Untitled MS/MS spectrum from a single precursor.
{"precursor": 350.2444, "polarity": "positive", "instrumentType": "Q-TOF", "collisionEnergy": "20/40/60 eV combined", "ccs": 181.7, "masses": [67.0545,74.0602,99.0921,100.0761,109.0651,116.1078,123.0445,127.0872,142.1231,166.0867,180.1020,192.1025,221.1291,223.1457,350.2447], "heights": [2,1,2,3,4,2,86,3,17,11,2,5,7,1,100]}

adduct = [M+H]+
formula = C19H31N3O3
smiles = Cc1cc(C)c(C(=O)N2CCN(CC3CN(C(C)C)CCO3)CC2)o1
name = 2-{[4-(3,5-dimethylfuran-2-carbonyl)piperazin-1-yl]methyl}-4-(propan-2-yl)morpholine
